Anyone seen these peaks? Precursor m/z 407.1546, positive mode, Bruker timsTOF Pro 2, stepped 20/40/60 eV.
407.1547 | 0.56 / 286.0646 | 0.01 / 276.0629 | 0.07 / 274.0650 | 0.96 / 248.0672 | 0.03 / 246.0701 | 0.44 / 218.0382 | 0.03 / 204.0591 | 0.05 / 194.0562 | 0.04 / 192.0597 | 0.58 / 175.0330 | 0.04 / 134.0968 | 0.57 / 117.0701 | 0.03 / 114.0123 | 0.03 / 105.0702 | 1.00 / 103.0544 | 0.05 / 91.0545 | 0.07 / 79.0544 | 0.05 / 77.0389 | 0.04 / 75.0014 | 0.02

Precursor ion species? [M+H]+
Based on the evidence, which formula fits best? C22H22N4O2S
Ion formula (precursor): C22H23N4O2S+
Peak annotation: 192.0597 C9H10N3S+, 134.0968 C9H12N+, 105.0702 C8H9+
Structure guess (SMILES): O=C(Nc1nnc(Cc2ccccc2)s1)C1CC(=O)N(CCc2ccccc2)C1
